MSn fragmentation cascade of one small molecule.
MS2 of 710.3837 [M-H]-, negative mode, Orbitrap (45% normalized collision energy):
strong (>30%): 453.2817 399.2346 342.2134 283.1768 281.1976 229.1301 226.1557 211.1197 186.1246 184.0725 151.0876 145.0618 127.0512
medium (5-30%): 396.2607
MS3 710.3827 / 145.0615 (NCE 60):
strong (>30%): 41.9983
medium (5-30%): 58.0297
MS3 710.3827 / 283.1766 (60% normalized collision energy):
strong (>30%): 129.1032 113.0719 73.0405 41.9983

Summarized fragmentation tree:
C31H52N9O10-, minus C26H43N7O7 gives C5H9N2O3-
1. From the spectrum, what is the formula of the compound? C31H53N9O10
2. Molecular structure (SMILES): CCC(C)C(NC(=O)CNC(=O)C(CC(C)C)NC(=O)C1CCCN1C(=O)CN)C(=O)NC(C)C(=O)NCC(=O)NC(CCC(N)=O)C(=O)O
3. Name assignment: Gplgiagq
